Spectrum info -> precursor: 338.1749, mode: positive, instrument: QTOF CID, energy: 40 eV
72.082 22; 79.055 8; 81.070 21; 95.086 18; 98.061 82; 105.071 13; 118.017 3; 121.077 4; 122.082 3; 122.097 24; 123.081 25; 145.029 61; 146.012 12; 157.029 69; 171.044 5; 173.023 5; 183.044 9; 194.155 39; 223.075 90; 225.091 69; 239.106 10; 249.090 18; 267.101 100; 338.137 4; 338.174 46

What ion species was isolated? [M+H]+
Top-ranked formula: C16H24ClN5O
How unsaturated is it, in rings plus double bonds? 7
Which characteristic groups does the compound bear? amide; pyrrolidine; pyrimidine; aryl chloride
Compound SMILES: Nc1ncnc(N2CCCC(CC(=O)N3CCCC3)CC2)c1Cl
